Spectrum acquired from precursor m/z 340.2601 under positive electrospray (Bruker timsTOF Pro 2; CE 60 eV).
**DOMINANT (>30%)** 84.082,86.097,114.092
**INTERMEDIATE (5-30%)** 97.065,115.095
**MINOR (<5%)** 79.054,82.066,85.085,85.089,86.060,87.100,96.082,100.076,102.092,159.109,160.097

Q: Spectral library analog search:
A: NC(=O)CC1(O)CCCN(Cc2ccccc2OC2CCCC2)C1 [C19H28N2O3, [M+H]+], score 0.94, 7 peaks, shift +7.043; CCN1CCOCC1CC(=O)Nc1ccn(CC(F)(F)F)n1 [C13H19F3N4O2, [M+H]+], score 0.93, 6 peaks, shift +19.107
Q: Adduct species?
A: [M+H]+
Q: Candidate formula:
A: C18H33N3O3
Q: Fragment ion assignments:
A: 114.092 C6H12NO+, 97.065 C6H9O+, 86.097 C5H12N+, 86.060 C4H8NO+, 84.082 C5H10N+
Q: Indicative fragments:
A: 84.082 = tetrahydropyridinium (piperidine type)
Q: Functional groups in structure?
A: amide, tertiary amine, piperidine, morpholine
Q: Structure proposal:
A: CCN1CCOC(C(=O)NCC2(N3CCCCC3)CCOCC2)C1
